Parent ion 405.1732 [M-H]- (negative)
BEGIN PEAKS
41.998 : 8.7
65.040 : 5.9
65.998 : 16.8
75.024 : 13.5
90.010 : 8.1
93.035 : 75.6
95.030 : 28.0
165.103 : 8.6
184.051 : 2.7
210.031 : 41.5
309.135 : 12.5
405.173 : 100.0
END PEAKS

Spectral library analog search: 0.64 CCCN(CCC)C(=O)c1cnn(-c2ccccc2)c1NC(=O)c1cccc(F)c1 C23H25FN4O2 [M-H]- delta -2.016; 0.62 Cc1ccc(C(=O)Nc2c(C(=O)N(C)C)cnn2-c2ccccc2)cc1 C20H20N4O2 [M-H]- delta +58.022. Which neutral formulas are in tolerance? C23H23FN4O2 (-0.1 ppm), C15H33ClF2N4S2 (+0.4 ppm), C16H29F3O8 (-2.4 ppm); 64 CHNOPSFCl formulas within 5 ppm. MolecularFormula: C23H23FN4O2. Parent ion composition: C23H22FN4O2-. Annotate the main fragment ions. 210.031 C11H4N3O2-; 95.030 C6H4F-; 93.035 C6H5O-. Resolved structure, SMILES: O=C(Nc1c(C(=O)N2CCCCCC2)cnn1-c1ccccc1)c1cccc(F)c1. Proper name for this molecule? N-[4-(azepan-1-ylcarbonyl)-1-phenyl-1H-pyrazol-5-yl]-3-fluorobenzamide. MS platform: Orbitrap ID-X, MSn scans merged into one pseudo-MS2. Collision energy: merged NCE 20/40/60.
